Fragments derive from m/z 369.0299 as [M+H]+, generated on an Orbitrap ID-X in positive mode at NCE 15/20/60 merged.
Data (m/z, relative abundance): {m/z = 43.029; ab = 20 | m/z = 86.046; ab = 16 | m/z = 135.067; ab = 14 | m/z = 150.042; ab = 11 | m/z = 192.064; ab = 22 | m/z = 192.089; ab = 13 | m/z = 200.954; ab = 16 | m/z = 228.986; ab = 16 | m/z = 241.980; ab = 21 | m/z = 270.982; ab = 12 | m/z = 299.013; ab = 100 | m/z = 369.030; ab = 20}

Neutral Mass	368.0233
Precursor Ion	C12H14BrN6O3+
Fragments	241.980 C9H9BrNO2+, 200.954 C7H6BrO2+, 86.046 CH4N5+
Formula	C12H13BrN6O3
Rdbe	9
Groups	ester, aniline nitrogen, benzene ring, aryl bromide
Smiles	CCOc1cc(C=Nn2nnnc2N)c(Br)cc1OC(C)=O
